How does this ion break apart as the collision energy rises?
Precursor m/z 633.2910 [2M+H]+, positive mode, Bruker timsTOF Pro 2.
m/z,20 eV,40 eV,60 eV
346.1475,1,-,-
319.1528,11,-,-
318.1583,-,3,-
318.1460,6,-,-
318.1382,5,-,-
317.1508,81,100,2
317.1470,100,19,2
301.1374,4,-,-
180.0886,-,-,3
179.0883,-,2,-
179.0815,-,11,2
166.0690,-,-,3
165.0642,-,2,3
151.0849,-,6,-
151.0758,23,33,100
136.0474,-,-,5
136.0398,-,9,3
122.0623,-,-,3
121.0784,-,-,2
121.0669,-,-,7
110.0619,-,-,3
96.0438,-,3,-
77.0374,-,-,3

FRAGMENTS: 317.1508 C17H21N2O4+, 179.0815 C9H11N2O2+
FORMULA: C17H20N2O4
SMILES: c1c(OC)ccc(CN(C)C(=O)c2ccn(C)c(=O)c2)c1OC
